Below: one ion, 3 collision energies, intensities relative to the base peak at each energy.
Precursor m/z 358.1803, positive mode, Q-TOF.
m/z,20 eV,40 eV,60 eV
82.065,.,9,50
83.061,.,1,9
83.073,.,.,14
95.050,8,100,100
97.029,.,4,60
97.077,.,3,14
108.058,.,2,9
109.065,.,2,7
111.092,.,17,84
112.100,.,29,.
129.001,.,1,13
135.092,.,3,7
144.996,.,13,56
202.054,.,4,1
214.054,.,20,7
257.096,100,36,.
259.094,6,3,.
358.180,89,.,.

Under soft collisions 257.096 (C11H17N2O3S+) leads; under hard collisions 95.050 (C6H7O+) leads.
{"adduct": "[M+H]+", "formula": "C16H27N3O4S", "smiles": "CCN(CC)C(=O)CN1CCCN(S(=O)(=O)c2ccc(C)o2)CC1", "name": "N,N-diethyl-2-{4-[(5-methylfuran-2-yl)sulfonyl]-1,4-diazepan-1-yl}acetamide"}
